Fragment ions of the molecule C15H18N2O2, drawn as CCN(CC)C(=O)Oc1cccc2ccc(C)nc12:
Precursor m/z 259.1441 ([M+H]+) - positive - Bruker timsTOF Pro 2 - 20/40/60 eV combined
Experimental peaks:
mass:72.0454, ab:27, assignment:C3H6NO+
mass:100.0762, ab:100, assignment:C5H10NO+
mass:115.0549, ab:3
mass:142.0658, ab:2, assignment:C10H8N+
mass:186.0555, ab:16, assignment:C11H8NO2+
mass:259.1449, ab:10, assignment:C15H19N2O2+
CCS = 157.4
